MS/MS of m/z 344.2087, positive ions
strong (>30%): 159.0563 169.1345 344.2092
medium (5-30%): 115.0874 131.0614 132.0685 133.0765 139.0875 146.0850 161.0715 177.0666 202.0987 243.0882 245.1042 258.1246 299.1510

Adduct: [M+H]+
Formula: C18H25N5O2
Smiles: Cc1ncc2ccc(C(=O)N3CCN(C(=O)N(C)C)CC3(C)C)cn12
Instrument: Bruker timsTOF Pro 2
Collision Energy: 40 eV
Ccs: 181.9
